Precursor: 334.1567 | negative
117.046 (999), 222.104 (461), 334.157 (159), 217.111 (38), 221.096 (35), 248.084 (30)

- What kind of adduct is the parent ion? [M-H]-
- Neutral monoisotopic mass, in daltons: 335.1634
- Formula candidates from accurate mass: C11H23FN7O2P (+1.5 ppm), C20H21N3O2 (+1.8 ppm), C10H19F2N9O2 (+3.0 ppm); 36 CHNOPSFCl formulas within 10 ppm
- Which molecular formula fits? C20H21N3O2
- Connectivity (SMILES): O=C(COCC1CC1)Nc1cccc(Cn2cnc3ccccc32)c1
- Library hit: N-{3-[(1H-1,3-benzodiazol-1-yl)methyl]phenyl}-2-(cyclopropylmethoxy)acetamide
- Instrument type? Bruker timsTOF Pro 2
- CE: 40 eV
- CCS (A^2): 192.3
